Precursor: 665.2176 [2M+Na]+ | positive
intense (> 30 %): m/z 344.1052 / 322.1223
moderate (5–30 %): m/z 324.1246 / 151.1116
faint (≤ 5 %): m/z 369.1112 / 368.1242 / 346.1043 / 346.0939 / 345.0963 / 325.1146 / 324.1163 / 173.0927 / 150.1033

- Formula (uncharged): C15H19N3O3S
- What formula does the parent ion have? C30H38N6NaO6S2+
- Report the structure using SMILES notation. c1cc(OC)cc(S(=O)(=O)Cc2nnc(C3CCC3)n2C)c1
- MS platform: Bruker timsTOF Pro 2
- Which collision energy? 40 eV
- CCS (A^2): 252.5
